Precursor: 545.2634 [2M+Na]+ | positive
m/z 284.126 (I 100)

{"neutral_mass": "261.1365", "formula": "C15H19NO3", "fragments": "284.126 C15H19NNaO3+", "instrument": "Bruker timsTOF Pro 2", "collision_energy": "20/40/60 eV combined", "ccs": "226.2"}
